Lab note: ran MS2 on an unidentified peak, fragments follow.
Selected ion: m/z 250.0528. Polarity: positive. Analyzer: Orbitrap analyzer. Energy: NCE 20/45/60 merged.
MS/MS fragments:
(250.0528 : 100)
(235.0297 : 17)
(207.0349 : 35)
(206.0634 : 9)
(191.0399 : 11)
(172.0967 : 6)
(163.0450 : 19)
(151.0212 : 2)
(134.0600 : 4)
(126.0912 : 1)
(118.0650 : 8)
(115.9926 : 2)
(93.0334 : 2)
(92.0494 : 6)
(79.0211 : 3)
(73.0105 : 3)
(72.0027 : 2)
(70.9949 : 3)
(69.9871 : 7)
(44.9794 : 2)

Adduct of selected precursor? [M+H]+
So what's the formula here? C12H11NO3S
In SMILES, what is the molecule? COc1ccc(-c2nc(C)c(C(=O)O)s2)cc1
